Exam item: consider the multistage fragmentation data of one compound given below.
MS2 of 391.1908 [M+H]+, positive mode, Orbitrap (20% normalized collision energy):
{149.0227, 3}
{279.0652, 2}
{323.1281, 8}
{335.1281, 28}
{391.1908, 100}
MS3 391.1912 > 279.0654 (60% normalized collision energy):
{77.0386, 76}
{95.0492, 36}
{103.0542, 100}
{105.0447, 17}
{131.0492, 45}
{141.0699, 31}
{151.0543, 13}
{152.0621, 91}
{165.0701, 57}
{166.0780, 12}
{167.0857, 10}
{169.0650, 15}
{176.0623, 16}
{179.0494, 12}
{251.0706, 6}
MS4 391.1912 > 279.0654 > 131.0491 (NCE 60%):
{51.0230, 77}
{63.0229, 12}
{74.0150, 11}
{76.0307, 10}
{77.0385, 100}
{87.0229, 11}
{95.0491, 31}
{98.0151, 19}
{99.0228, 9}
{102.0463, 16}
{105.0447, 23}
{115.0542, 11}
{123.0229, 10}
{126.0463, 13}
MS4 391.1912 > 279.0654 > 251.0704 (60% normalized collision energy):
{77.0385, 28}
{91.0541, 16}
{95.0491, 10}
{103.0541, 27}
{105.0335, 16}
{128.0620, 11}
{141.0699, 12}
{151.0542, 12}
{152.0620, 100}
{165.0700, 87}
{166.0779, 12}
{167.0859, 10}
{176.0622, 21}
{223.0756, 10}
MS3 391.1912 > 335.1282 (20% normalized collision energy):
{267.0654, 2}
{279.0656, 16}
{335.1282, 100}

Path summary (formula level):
C25H27O4+ -(C8H16)-> C17H11O4+ -(C8H4O3)-> C9H7O+
C25H27O4+ -(C8H16)-> C17H11O4+ -(CO)-> C16H11O3+
C25H27O4+ -(C4H8)-> C21H19O4+
1. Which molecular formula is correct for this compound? C25H26O4
2. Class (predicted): Isoflavonoids / Isoflav-2-enes
3. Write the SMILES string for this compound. CC(C)=CCc1cc(-c2coc3c(CC=C(C)C)c(O)ccc3c2=O)ccc1O
4. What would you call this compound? Erysubin f
5. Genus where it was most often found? Erythrina
